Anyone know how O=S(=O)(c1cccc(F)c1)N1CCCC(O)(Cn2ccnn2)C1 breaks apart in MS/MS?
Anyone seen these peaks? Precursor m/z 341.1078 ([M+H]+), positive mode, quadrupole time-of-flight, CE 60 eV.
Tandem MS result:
m/z | relative abundance | Ion
70.041 | 0.05 | C2H4N3+
74.016 | 0.05 | 
75.024 | 0.11 | 
82.067 | 0.03 | C5H8N+
84.082 | 0.02 | C5H10N+
94.066 | 0.07 | 
95.030 | 1.00 | C6H4F+
96.082 | 0.02 | C6H10N+
Collision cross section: 175.1
